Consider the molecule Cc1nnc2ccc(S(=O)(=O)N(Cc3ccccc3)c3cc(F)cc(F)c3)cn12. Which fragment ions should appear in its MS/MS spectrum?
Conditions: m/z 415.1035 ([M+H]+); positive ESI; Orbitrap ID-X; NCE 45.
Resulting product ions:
TALL (>30%) at m/z 133.064; 165.054.
MEDIUM (5-30%) at m/z 91.054 [C7H7+]; 150.067; 219.087; 259.081; 260.088; 324.051.
SHORT (<5%) at m/z 109.064; 218.079; 415.104 [C20H17F2N4O2S+].
